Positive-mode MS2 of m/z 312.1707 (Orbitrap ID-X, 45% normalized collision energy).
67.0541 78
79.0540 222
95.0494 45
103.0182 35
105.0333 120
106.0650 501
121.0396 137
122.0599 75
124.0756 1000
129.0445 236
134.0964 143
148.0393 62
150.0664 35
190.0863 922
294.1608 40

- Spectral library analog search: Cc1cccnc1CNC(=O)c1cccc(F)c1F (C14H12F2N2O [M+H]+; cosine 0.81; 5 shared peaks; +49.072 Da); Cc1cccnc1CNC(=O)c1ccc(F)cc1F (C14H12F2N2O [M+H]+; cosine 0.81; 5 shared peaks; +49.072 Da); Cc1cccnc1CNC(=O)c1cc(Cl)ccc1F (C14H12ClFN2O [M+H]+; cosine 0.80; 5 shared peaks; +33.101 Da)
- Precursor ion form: [M+H]+
- Identify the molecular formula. C18H21N3O2
- Any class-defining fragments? 105.0333 = benzoyl
- Which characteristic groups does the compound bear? amide; benzene ring; pyridine
- What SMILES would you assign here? c1cc(C(=O)NC(C)C)ccc1C(=O)Nc1cc(C)cc(C)n1
